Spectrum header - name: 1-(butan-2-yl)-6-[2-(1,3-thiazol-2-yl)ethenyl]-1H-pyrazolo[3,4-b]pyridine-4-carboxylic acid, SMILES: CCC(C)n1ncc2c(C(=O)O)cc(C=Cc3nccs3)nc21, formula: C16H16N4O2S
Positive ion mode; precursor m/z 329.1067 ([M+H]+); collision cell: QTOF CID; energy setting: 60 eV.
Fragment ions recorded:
200.029 -> I=100
173.027 -> I=60
199.032 -> I=54
142.046 -> I=52
201.042 -> I=46
198.025 -> I=44
227.038 -> I=42 [C11H7N4S+]
188.045 -> I=40 [C9H6N3O2+]
175.033 -> I=38
174.031 -> I=37
169.058 -> I=37
156.059 -> I=36
172.022 -> I=34
170.061 -> I=32
104.050 -> I=30
117.050 -> I=25
